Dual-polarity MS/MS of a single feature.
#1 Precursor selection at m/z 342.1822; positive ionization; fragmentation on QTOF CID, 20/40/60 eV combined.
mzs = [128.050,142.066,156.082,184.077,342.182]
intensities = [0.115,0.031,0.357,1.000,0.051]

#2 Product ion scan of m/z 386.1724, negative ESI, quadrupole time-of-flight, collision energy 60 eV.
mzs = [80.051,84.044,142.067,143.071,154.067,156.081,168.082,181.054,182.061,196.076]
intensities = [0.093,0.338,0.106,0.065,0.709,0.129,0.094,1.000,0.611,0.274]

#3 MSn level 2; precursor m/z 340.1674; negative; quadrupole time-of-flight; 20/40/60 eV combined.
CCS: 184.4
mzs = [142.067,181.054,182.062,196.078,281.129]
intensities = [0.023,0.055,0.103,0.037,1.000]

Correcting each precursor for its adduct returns 341.1749 from 342.1822 as [M+H]+; 341.1742 from 386.1724 as [M+HCOO]-; 341.1747 from 340.1674 as [M-H]-.
FORMULA: C19H23N3O3
FRAGMENTS: from the [M+H]+ precursor, 184.077 C12H10NO+; 156.082 C11H10N+; 142.066 C10H8N+; 128.050 C9H6N+
SMILES: NC(=O)CC1(O)CCCN(C(=O)CCc2ccc3ccccc3n2)C1
NAME: 2-{3-hydroxy-1-[3-(quinolin-2-yl)propanoyl]piperidin-3-yl}acetamide
